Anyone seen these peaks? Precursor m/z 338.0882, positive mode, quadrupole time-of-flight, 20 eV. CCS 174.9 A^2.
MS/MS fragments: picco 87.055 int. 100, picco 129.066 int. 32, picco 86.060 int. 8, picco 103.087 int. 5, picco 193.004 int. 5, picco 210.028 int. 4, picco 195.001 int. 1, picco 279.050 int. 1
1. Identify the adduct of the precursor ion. [M+H]+
2. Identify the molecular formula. C13H15ClF3N3O2
3. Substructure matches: amide, urea, benzene ring, trifluoromethyl, aryl chloride
4. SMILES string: CC(=O)NCCNC(=O)NC(c1ccc(Cl)cc1)C(F)(F)F
